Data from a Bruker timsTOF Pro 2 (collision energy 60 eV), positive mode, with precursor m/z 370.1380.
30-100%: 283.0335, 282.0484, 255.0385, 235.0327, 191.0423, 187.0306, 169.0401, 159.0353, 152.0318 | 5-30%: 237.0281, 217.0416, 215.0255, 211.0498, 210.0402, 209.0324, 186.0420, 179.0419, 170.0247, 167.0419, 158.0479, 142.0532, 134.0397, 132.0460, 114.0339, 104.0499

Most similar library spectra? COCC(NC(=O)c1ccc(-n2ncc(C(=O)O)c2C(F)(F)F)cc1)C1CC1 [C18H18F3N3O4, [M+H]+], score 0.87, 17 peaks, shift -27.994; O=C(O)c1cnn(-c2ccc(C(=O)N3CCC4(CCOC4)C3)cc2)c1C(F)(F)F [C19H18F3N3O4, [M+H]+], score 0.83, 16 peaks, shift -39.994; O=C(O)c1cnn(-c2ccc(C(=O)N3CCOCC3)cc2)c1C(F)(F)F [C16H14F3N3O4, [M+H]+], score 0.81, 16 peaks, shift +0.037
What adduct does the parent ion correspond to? [M+H]+
Exact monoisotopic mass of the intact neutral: 369.1300
Formula: C17H18F3N3O3
Which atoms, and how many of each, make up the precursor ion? C17H19F3N3O3+
Annotated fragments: 283.0335 C12H6F3N2O3+, 255.0385 C11H6F3N2O2+, 169.0401 C10H5N2O+
Which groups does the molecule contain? carboxylic acid, amide, benzene ring, pyrazole, trifluoromethyl
Structural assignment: CCN(C(=O)c1ccc(-n2ncc(C(=O)O)c2C(F)(F)F)cc1)C(C)C
